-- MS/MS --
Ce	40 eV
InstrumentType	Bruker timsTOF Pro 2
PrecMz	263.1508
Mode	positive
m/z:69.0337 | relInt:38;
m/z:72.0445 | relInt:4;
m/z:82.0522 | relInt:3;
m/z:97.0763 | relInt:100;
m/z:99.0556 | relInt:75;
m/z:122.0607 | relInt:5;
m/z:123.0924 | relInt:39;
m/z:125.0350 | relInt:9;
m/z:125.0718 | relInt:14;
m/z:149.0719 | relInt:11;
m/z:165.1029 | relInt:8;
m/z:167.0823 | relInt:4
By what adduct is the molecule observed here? [M+H]+. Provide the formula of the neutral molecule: C13H18N4O2. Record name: 3-(3,5-dimethyl-1H-pyrazol-1-yl)-N-(5-methyl-1,2-oxazol-3-yl)butanamide. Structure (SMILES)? Cc1cc(C)n(C(C)CC(=O)Nc2cc(C)on2)n1.
